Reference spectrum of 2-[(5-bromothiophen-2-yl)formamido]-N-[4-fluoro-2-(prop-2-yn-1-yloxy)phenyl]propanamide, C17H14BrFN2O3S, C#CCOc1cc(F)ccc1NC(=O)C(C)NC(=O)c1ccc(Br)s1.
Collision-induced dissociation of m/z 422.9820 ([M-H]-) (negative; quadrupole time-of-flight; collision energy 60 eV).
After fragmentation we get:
78.918|49;
95.030|8;
111.023|2;
116.015|4;
125.029|16;
136.020|24;
149.028|19;
152.015|100;
160.907|2;
162.038|11;
164.052|10
